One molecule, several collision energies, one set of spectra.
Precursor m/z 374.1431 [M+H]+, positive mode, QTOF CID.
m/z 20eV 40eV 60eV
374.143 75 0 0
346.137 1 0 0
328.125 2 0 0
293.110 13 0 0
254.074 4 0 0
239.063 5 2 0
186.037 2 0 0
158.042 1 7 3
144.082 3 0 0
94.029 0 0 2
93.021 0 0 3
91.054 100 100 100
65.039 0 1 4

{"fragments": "293.110 C15H15F2N2O2+; 91.054 C7H7+", "formula": "C18H17F2N5O2", "smiles": "c1(CN(Cc2ccccc2)C(=O)c2cccc(OCC(F)F)n2)c[nH]nn1", "name": "N-benzyl-6-(2,2-difluoroethoxy)-N-[(1H-1,2,3-triazol-4-yl)methyl]pyridine-2-carboxamide"}
